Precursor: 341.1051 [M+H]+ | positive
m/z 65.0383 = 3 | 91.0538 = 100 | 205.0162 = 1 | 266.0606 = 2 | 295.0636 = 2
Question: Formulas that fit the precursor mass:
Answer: C19H17ClN2O2 (-0.1 ppm), C9H20N6O4S2 (-2.7 ppm), C7H19F3N6O2S2 (+4.5 ppm), C17H22ClO3P (-5.0 ppm); 44 CHNOPSFCl formulas within 5 ppm
Question: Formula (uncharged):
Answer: C19H17ClN2O2
Question: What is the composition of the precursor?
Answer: C19H18ClN2O2+
Question: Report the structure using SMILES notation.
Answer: CCOC(=O)c1cnc2c(Cl)cccc2c1NCc1ccccc1
Question: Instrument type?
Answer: Orbitrap ID-X
Question: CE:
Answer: NCE 60
